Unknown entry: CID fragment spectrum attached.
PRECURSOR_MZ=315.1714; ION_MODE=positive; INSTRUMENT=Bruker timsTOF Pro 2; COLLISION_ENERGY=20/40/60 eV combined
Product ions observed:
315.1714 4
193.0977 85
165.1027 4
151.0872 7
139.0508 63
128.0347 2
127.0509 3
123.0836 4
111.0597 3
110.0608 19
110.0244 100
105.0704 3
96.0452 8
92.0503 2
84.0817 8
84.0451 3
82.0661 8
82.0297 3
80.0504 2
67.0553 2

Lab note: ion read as [M+H]+, so M = 315.1714 - 1.0073 = 314.1641 Da.
Got 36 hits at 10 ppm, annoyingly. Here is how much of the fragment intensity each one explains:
C15H23FN2O4 -0.2 ppm, 97%
C18H22N2O3 +3.4 ppm, 97%
C12H23N6O2P +6.7 ppm, 97%
C15H26N2O3S -7.3 ppm, 98%
Coverage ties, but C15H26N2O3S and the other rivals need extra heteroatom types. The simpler C18H22N2O3 is right (+3.4 ppm; RDBE 9).
With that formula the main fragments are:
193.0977 C10H13N2O2+, loss of C8H10O
139.0508 C6H7N2O2+, loss of C12H16O
110.0608 C6H8NO+, loss of C12H15NO2
110.0244 C5H4NO2+, loss of C13H19NO
96.0452 C5H6NO+, loss of C13H17NO2
Fragment-to-structure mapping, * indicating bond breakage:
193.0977 *C1CCN(C(=O)c2cc(C)on2)CC1
110.0608 *C(=O)N1CCC(*)CC1
110.0244 *C(=O)c1cc(C)on1
96.0452 *OC1CCN(*)CC1
Formula C18H22N2O3 - structure Cc1ccc(C)c(OC2CCN(C(=O)c3cc(C)on3)CC2)c1.
